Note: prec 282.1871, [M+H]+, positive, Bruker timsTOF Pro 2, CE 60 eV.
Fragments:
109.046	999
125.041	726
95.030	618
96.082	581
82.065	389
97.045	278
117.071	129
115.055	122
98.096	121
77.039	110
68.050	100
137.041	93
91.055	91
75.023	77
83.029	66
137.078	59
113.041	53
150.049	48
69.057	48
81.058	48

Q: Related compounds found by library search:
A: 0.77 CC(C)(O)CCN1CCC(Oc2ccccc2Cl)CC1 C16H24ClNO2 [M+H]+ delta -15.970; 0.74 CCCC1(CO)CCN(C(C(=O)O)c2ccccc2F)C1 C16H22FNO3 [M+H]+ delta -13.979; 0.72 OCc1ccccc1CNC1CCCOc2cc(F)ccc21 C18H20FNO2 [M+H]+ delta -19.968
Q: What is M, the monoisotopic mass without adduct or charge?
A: 281.1791
Q: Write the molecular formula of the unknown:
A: C16H24FNO2
Q: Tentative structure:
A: C1CC(Oc2cccc(F)c2)CCN1CCC(C)(C)O
